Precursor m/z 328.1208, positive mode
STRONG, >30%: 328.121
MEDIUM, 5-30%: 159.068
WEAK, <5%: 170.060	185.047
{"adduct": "[M+H]+", "candidate_formulas": "C9H19F5N3O2P (+0.1 ppm), C18H18ClN3O (-1.0 ppm), C10H22ClN5O3S (+1.0 ppm), C11H17F4N5S (-1.7 ppm), C16H22FNOS2 (+2.6 ppm); 20 CHNOPSFCl formulas within 5 ppm", "formula": "C18H18ClN3O", "rdbe": "11", "smiles": "c1cc(NC(=O)c2c(Cl)c(CCC)nn2C)c2ccccc2c1", "instrument": "Orbitrap ID-X", "collision_energy": "20% (normalized)"}
